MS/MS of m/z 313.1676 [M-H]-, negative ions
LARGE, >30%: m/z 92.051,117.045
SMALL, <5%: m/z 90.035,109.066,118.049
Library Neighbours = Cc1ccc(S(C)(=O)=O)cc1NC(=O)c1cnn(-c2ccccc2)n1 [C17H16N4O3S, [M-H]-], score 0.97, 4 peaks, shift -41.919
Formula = C17H22N4O2
Groups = amide; alcohol; benzene ring
Name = N-[(2-hydroxy-1-methylcyclohexyl)methyl]-2-phenyl-2H-1,2,3-triazole-4-carboxamide
Smiles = CC1(CNC(=O)c2cnn(-c3ccccc3)n2)CCCCC1O
Instrument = Bruker timsTOF Pro 2
Collision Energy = 60 eV
Ccs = 184.0
